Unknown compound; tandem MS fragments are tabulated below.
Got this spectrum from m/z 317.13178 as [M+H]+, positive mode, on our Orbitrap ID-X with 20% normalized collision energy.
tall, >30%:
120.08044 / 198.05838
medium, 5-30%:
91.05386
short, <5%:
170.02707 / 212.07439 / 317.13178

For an [M+H]+ ion, the uncharged species has mass 317.13178 - 1.0073 = 316.1245 Da.
Entry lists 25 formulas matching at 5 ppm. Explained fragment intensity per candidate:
C17H20N2O2S -0.1 ppm, 100%
C15H14F2N6 -0.9 ppm, 100%
C14H21FN2O3S -3.8 ppm, 100%
C12H15F3N6O -4.6 ppm, 100%
C15H14F2N6 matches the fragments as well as C17H20N2O2S; still, the formula is C17H20N2O2S (-0.1 ppm, RDBE 9).
Main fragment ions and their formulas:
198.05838 C9H12NO2S+, loss of C8H9N
120.08044 C8H10N+, loss of C9H11NO2S
91.05386 C7H7+, loss of C10H14N2O2S; benzyl/tropylium
The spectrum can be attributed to Tinoridine, C17H20N2O2S, N1(Cc2ccccc2)CCc2c(sc(N)c2C(=O)OCC)C1.
Exact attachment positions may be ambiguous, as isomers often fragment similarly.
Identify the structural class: Organoheterocyclic compounds / Thienopyridines
